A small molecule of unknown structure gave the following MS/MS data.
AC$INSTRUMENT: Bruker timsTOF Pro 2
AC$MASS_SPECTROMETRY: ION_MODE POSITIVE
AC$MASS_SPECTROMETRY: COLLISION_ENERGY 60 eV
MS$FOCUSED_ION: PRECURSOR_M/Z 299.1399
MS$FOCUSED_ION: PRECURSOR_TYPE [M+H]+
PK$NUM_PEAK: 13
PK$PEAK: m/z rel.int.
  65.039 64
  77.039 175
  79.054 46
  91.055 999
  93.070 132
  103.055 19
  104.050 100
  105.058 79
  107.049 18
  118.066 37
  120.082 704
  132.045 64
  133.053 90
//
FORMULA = C17H18N2O3
GROUPS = amide; carbamate; benzene ring
SMILES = CC(=O)Nc1ccc(OC(=O)N(C)c2ccc(C)cc2)cc1
